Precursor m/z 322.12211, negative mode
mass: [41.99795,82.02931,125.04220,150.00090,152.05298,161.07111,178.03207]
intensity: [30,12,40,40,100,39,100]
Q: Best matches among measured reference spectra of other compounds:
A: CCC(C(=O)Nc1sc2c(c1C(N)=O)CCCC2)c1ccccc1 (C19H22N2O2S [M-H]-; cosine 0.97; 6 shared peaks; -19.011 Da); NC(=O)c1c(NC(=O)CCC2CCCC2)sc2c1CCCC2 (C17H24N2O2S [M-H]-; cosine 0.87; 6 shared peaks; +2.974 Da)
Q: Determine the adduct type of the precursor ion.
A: [M-H]-
Q: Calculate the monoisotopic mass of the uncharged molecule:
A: 323.1304
Q: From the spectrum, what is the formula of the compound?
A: C15H21N3O3S
Q: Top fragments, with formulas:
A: 178.03207 C9H8NOS-; 152.05298 C8H10NS-; 150.00090 C7H4NOS-; 82.02931 C4H4NO-; 41.99795 CNO-
Q: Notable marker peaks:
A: 41.99795 = cyanate
Q: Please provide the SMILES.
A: NC(=O)c1c(NC(=O)CN2CCOCC2)sc2c1CCCC2
Q: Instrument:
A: Orbitrap ID-X
Q: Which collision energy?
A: 60% (normalized)
